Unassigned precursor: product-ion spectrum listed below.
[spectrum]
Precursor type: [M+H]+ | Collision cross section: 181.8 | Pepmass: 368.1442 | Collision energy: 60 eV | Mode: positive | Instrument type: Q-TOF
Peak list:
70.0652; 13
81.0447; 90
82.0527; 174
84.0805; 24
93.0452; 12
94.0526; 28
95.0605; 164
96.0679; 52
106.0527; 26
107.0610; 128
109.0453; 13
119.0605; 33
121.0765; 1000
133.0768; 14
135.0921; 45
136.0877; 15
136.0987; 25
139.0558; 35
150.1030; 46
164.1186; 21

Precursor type [M+H]+; M(neutral) = 368.1442 - 1.0073 = 367.1369 Da.
Of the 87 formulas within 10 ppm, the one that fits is C17H22FN3O3S (+0.9 ppm, RDBE 8).
Consistent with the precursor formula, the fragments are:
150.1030 C8H12N3+, loss of C9H11FO3S
135.0921 C8H11N2+, loss of C9H12FNO3S
121.0765 C7H9N2+, loss of C10H14FNO3S
96.0679 C5H8N2+, loss of C12H15FNO3S
95.0605 C5H7N2+, loss of C12H16FNO3S
82.0527 C4H6N2+, loss of C13H17FNO3S
81.0447 C4H5N2+, loss of C13H18FNO3S
Likely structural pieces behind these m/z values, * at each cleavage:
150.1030 *N(*)CC1CCc2nccn2C1
135.0921 *CC1CCc2nccn2C1
121.0765 *C1CCc2nccn2C1
The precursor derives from 3-fluoro-N-({5H,6H,7H,8H-imidazo[1,2-a]pyridin-6-yl}methyl)-4-methoxy-N,2-dimethylbenzene-1-sulfonamide (C17H22FN3O3S), SMILES C(C1CCc2nccn2C1)N(C)S(=O)(=O)c1ccc(OC)c(F)c1C.
No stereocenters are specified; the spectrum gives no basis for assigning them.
